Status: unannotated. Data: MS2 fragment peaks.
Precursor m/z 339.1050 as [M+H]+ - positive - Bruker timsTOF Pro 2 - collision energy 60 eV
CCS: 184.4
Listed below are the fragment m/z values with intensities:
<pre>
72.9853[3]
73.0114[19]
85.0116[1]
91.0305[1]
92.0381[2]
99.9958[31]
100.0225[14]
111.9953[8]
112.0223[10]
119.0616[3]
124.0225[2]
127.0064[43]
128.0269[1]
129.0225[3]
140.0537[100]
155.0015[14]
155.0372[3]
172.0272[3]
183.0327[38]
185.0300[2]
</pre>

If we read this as [M+H]+, the neutral should be 339.1050 - 1.0073 = 338.0977 Da.
We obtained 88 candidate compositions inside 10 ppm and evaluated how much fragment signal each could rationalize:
C11H20FN4O3PS -0.2 ppm, 100%
C10H16F2N6O3S +1.4 ppm, 100%
C15H19ClN4OS +2.7 ppm, 100%
C14H19N4O2PS +3.2 ppm, 100%
Fragment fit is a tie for C15H19ClN4OS and C10H16F2N6O3S. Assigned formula C15H19ClN4OS (+2.7 ppm, RDBE 8).
Fragment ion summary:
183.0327 C8H8ClN2O+, loss of C7H12N2S
140.0537 C7H10NS+, loss of C8H10ClN3O
127.0064 C5H4ClN2+, loss of C10H16N2OS
111.9953 C5H3ClN+, loss of C10H17N3OS
100.0225 C4H6NS+, loss of C11H14ClN3O
Rough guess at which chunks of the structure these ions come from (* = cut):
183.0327 *C(=O)c1cnc(NCC)c(Cl)c1
140.0537 *C(C)(C)c1ncc(C)s1
127.0064 *Nc1ncc(*)cc1Cl
111.9953 *c1cnc(*)c(Cl)c1
Spectrum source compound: CCNc1ncc(C(=O)NC(C)(C)c2ncc(C)s2)cc1Cl, C15H19ClN4OS.
